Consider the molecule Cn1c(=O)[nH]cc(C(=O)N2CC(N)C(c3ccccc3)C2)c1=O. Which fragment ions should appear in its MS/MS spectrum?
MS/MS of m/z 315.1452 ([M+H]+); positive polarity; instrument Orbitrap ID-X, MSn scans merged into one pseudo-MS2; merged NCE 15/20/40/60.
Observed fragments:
m=59.060 h=58 | m=68.997 h=197 | m=91.054 h=105 | m=108.056 h=122 | m=117.070 h=137 | m=128.062 h=159 | m=129.070 h=464 | m=146.096 h=437 | m=163.123 h=112 | m=193.072 h=147 | m=315.145 h=999
